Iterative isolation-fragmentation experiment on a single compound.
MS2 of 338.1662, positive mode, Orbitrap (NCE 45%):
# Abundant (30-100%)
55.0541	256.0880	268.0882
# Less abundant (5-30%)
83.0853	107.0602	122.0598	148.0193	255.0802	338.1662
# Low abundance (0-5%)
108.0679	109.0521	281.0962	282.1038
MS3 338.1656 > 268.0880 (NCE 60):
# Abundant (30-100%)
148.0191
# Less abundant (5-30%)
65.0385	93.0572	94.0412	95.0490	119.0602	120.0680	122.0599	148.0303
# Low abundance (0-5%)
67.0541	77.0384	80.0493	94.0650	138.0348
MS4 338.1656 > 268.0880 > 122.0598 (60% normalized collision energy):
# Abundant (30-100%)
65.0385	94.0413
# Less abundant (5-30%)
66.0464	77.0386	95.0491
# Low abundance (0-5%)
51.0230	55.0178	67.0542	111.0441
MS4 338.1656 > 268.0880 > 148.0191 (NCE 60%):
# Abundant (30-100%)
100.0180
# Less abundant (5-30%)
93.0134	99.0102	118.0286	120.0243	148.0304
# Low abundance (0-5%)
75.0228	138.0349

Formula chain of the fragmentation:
C20H21FN3O+ -(C5H10)-> C15H11FN3O+ -(C8H3FN2)-> C7H8NO+
C20H21FN3O+ -(C5H10)-> C15H11FN3O+ -(C7H8N2)-> C8H3FNO+
Selected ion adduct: [M+H]+. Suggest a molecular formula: C20H20FN3O. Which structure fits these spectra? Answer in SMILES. CC1CCCCN1c1ccc(NC(=O)c2ccc(C#N)cc2F)cc1.
